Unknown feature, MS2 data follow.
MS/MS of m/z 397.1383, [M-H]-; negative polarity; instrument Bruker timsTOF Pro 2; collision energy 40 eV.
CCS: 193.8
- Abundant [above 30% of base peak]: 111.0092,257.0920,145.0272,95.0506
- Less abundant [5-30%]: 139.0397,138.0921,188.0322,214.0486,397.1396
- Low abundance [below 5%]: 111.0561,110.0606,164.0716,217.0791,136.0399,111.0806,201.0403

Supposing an [M-H]- ion, M works out to 397.1383 + 1.0073 = 398.1456 Da.
Accurate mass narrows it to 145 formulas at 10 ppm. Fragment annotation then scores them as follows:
C19H21F3N2O4 +0.6 ppm, 100%
C17H18N8O4 +1.2 ppm, 100%
C14H19FN8O5 -1.7 ppm, 100%
C13H23FN4O9 +1.7 ppm, 100%
Fragment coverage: C19H21F3N2O4 equals C17H18N8O4. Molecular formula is C19H21F3N2O4 (+0.6 ppm, RDBE 9).
Fragment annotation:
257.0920 C14H13N2O3-, loss of C5H7F3O
145.0272 C7H4F3-, loss of C12H16N2O4
139.0397 C7H7O3-, loss of C12H13F3N2O
111.0092 C5H3O3-, loss of C14H17F3N2O
95.0506 C6H7O-, loss of C13H13F3N2O3
Substructures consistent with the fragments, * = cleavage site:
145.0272 *c1cccc(C(F)(F)F)c1
139.0397 *C(=O)CC1(C(=O)O)CCC1
Hence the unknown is O=C(CC1(C(=O)O)CCC1)N1CCN(C(=O)c2cccc(C(F)(F)F)c2)CC1, corresponding to C19H21F3N2O4.
